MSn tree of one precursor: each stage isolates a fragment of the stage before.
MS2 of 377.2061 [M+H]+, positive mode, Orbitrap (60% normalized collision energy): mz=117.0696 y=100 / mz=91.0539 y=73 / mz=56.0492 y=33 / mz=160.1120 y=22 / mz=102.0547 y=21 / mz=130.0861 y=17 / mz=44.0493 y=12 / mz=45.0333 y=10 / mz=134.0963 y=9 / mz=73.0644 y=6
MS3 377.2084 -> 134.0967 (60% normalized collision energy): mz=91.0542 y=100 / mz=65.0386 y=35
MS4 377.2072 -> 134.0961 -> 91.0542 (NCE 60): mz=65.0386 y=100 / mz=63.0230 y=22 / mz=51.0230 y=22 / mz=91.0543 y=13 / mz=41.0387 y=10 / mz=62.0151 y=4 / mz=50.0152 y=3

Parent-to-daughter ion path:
C20H29N2O5+ -(C11H17NO5)-> C9H12N+ -(C2H5N)-> C7H7+
Molecular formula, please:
C20H28N2O5
Output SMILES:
CCOC(=O)C(CCc1ccccc1)NC(C)C(=O)N1CCCC1C(=O)O
Compound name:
enalapril
